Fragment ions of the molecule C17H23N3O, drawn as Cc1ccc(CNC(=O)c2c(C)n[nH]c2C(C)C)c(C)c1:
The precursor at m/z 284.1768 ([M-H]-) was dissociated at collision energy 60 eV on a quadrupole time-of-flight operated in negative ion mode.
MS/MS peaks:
strong (>30%): 107.0611 108.0689 123.0930
medium (5-30%): 81.0460 132.0566 133.0643 148.0882
CCS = 180.2
